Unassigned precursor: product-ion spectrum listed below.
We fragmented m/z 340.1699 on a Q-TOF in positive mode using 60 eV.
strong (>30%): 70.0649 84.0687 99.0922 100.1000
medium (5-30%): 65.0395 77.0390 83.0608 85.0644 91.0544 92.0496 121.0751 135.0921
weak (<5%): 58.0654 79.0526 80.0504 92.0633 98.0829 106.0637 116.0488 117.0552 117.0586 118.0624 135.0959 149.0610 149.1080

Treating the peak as [M+H]+ leaves a neutral of 340.1699 - 1.0073 = 339.1626 Da.
Formula: C16H25N3O3S, +2.8 ppm, RDBE 6 (one of 41 candidates at 10 ppm).
Fragment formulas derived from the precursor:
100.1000 C5H12N2+, loss of C11H14NO3S
99.0922 C5H11N2+, loss of C11H15NO3S
92.0496 C6H6N+, loss of C10H20N2O3S
84.0687 C4H8N2+, loss of C12H18NO3S
83.0608 C4H7N2+, loss of C12H19NO3S
77.0390 C6H5+, loss of C10H21N3O3S; phenyl
70.0649 C4H8N+, loss of C12H18N2O3S
Which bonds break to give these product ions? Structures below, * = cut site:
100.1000 *N1CCN(C)CC1
99.0922 *N1CCN(C)CC1
92.0496 *Nc1cccc(*)c1
84.0687 *N1CCN(*)CC1
So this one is 3-methyl-N-{3-[(4-methylpiperazin-1-yl)sulfonyl]phenyl}butanamide, C16H25N3O3S, with SMILES CC(C)CC(=O)Nc1cccc(S(=O)(=O)N2CCN(C)CC2)c1.
